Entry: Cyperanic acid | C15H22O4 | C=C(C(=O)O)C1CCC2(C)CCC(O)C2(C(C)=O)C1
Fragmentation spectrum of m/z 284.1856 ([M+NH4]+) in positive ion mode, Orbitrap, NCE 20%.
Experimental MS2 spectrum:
peaks = [(145.101, 3, "C11H13+"), (165.091, 5, "C10H13O2+"), (173.097, 3, "C12H13O+"), (185.133, 8, "C14H17+"), (189.128, 10, "C13H17O+"), (191.107, 52, "C12H15O2+"), (203.143, 7, "C14H19O+"), (209.118, 100, "C12H17O3+"), (213.128, 7, "C15H17O+"), (231.138, 52, "C15H19O2+"), (249.149, 44, "C15H21O3+"), (267.159, 32, "C15H23O4+")]
